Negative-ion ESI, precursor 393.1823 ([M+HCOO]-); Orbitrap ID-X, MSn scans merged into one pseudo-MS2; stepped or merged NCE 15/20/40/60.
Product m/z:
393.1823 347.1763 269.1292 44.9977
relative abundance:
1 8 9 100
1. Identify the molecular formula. C22H24N2O2
2. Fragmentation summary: 347.1763 C22H23N2O2-; 269.1292 C16H17N2O2-
3. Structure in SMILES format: C(O)(c1ccccc1)C1(CNC(=O)c2cn(CC)c3ccccc23)CC1
